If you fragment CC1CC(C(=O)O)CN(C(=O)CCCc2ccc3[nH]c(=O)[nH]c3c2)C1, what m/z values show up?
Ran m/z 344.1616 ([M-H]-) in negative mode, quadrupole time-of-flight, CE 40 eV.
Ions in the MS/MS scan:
Intense: [300.173 [C17H22N3O2-] / 201.068 [C11H9N2O2-] / 159.056 [C9H7N2O-] / 142.088 [C7H12NO2-]]
Moderate: [218.094 [C11H12N3O2-] / 173.072 [C10H9N2O-] / 146.049 [C8H6N2O-] / 140.108 [C8H14NO-]]
Faint: [230.093 [C12H12N3O2-]]
